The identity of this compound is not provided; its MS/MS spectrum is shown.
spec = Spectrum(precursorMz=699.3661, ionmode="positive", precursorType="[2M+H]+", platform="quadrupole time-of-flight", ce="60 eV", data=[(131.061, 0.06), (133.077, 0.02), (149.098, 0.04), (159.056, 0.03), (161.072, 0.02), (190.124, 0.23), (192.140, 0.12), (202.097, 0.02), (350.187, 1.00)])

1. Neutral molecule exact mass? 349.1790
2. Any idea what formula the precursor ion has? C42H47N6O4+
3. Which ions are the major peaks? 350.187 C21H24N3O2+, 192.140 C12H18NO+, 190.124 C12H16NO+
4. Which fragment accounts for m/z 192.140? C12H18NO+
5. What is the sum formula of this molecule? C21H23N3O2
6. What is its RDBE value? 12
7. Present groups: amide; methoxy; benzene ring; pyridine
8. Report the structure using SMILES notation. COc1ccc2c(c1)CC(C)N(C(=O)Cc1c[nH]c3ncccc13)C2C
